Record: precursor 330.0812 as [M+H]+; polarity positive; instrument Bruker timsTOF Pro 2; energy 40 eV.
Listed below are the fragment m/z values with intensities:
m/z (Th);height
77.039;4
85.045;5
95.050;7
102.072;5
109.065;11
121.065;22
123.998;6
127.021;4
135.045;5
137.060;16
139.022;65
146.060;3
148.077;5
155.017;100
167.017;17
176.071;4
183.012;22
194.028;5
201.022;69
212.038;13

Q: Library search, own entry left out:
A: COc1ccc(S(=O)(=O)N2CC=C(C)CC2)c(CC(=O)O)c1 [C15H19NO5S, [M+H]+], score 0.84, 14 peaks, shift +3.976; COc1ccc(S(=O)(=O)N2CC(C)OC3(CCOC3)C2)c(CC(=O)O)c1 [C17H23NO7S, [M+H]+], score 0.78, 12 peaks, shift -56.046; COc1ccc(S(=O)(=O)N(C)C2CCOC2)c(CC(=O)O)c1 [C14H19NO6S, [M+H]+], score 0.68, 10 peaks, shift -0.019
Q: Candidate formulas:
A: C14H16FNO5S (+1.8 ppm), C11H21Cl2N3O2S (+2.3 ppm), C11H14F3NO7 (+5.1 ppm); 74 CHNOPSFCl formulas within 10 ppm
Q: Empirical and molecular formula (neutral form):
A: C14H16FNO5S
Q: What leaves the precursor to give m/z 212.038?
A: C5H7FO2
Q: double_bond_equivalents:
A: 7
Q: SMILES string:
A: C1C(F)=CCCN1S(=O)(=O)c1ccc(OC)cc1CC(=O)O
